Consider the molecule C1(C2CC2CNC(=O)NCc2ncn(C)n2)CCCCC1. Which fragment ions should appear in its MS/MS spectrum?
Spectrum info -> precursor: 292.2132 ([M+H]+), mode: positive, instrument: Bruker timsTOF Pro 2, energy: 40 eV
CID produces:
{81.0705, 4} <C6H9+>
{95.0859, 6} <C7H11+>
{96.0559, 100} <C4H6N3+>
{113.0828, 25} <C4H9N4+>
{139.0620, 3} <C5H7N4O+>
